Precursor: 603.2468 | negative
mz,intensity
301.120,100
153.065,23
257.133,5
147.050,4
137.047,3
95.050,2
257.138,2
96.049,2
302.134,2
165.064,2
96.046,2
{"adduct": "[2M-H]-", "formula": "C16H18N2O4", "fragments": "301.120 C16H17N2O4-; 153.065 C7H9N2O2-", "rdbe": "9", "smiles": "Cc1noc(C)c1C(=O)N(C)C(Cc1ccccc1)C(=O)O", "instrument": "Bruker timsTOF Pro 2", "collision_energy": "20/40/60 eV combined", "ccs": "233.4"}
